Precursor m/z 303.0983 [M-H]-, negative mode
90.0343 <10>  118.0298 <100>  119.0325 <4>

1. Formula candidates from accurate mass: C15H16N2O5 (-1.1 ppm), C9H17N6O4P (+2.3 ppm), C8H16ClF3N6O (+9.7 ppm); 48 CHNOPSFCl formulas within 10 ppm
2. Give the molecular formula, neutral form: C15H16N2O5
3. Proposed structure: CC(Oc1ccccc1C#N)C(=O)N1CCOC(C(=O)O)C1
4. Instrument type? Bruker timsTOF Pro 2
5. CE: 60 eV
6. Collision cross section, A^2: 179.7
